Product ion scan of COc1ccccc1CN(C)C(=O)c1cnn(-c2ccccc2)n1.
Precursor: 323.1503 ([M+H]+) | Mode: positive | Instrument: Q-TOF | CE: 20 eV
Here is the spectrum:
**>30%** 121.0657 [C8H9O+]
**5-30%** 91.0550 [C7H7+], 172.0514 [C9H6N3O+], 215.0938 [C11H11N4O+]
**<5%** 93.0708 [C7H9+]
